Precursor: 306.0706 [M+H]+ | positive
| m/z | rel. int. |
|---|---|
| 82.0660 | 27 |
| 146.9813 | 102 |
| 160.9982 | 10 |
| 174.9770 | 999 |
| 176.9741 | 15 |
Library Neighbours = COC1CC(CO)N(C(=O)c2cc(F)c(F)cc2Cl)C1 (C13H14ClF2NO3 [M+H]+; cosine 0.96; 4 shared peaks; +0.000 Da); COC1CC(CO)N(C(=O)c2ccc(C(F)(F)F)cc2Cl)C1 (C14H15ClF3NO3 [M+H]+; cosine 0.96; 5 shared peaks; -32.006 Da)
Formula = C13H14ClF2NO3
Precursor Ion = C13H15ClF2NO3+
Smiles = COC1CC(CO)N(C(=O)c2cc(F)c(Cl)cc2F)C1
Instrument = Bruker timsTOF Pro 2
Collision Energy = 40 eV
Ccs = 162.3
